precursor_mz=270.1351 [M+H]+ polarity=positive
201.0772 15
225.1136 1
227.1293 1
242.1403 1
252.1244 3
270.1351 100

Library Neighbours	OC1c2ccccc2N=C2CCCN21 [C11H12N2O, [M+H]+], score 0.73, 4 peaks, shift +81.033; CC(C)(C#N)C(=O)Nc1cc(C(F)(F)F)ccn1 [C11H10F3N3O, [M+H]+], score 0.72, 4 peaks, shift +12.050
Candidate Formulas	C6H17ClFN9 (-0.5 ppm), C14H15N5O (+0.6 ppm), C11H24FNOS2 (-1.9 ppm), C14H23NS2 (+2.3 ppm), C11H16FN5O2 (-3.6 ppm); 6 CHNOPSFCl formulas within 5 ppm
Formula	C14H15N5O
Precursor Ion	C14H16N5O+
Fragments	252.1244 C14H14N5+; 201.0772 C10H9N4O+
Smiles	Cc1nc(NC(=O)C(C)(C)C#N)nn1-c1ccccc1
Instrument	Orbitrap ID-X
Collision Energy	NCE 20%
